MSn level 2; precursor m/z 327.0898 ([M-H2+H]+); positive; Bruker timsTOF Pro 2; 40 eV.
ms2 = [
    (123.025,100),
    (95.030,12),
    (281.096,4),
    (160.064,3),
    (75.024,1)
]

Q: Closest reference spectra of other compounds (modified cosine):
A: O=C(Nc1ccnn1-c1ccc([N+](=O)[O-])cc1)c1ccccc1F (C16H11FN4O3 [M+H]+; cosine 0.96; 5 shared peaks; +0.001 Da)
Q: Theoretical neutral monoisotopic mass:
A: 328.0990
Q: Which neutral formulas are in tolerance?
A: C15H18ClFN2O3 (-2.5 ppm), C8H17F5N4O2S (-3.2 ppm), C13H23ClFO4P (-7.6 ppm), C11H11F3N8O (-8.0 ppm); 69 CHNOPSFCl formulas within 10 ppm
Q: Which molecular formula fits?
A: C15H18ClFN2O3
Q: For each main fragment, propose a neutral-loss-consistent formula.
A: 123.025 C7H4FO+; 95.030 C6H4F+
Q: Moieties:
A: carboxylic acid; amide; tertiary amine; benzene ring; piperazine; aryl fluoride; aryl chloride
Q: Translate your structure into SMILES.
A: O=C(O)CCCN1CCN(C(=O)c2c(F)cccc2Cl)CC1
Q: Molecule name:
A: 4-[4-(2-chloro-6-fluorobenzoyl)piperazin-1-yl]butanoic acid
